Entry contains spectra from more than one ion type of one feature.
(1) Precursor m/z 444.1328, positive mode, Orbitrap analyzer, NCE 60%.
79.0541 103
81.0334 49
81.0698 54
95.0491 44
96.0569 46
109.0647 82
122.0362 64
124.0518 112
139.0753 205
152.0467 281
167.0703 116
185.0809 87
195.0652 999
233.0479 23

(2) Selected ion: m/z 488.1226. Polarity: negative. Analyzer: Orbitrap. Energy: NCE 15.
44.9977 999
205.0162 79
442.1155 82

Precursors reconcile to 443.1255 from 444.1328 as [M+H]+, 443.1244 from 488.1226 as [M+HCOO]-.
1. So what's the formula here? C22H22ClN3O5
2. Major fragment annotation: from the [M+HCOO]- precursor, 442.1155 C22H21ClN3O5-
3. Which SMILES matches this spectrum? COc1cc(C(=O)NCCn2nc(-c3ccc(Cl)cc3)ccc2=O)cc(OC)c1OC
